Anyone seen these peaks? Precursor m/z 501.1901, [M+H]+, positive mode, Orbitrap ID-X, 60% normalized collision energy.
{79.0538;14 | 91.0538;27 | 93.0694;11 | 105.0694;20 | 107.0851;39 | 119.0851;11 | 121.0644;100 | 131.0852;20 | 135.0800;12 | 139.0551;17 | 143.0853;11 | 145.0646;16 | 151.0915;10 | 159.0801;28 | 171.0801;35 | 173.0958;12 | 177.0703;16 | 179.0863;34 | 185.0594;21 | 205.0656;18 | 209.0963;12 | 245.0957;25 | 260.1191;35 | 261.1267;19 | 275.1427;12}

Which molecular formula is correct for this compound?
C25H31F3O5S
Formula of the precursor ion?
C25H32F3O5S+
Which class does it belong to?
Lipids and lipid-like molecules > Steroids and steroid derivatives > Steroid esters
Name:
Fluticasone propionate
Write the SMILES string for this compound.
CCC(=O)OC1(C(=O)SCF)C(C)CC2C3CC(F)C4=CC(=O)C=CC4(C)C3(F)C(O)CC21C
